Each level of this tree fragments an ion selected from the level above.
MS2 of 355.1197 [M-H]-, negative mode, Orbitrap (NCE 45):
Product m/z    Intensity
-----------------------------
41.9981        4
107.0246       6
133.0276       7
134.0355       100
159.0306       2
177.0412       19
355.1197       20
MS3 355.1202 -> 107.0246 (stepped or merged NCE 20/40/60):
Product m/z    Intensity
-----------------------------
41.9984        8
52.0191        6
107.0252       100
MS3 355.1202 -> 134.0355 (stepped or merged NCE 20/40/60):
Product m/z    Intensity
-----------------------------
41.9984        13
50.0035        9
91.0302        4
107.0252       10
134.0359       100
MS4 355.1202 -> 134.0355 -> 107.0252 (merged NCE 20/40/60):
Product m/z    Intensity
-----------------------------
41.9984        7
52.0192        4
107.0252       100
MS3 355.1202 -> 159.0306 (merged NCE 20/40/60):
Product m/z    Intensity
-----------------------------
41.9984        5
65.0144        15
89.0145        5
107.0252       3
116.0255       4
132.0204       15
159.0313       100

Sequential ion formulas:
C21H15N4O2- -(C15H11NO)-> C6H4N3O- -(CHN)-> C5H3N2O-
C21H15N4O2- -(C14H12O)-> C7H3N4O-
{"formula": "C21H16N4O2", "smiles": "O=C(c1ccc2[nH]c(=O)[nH]c2n1)N1Cc2ccccc2-c2ccccc2C1"}
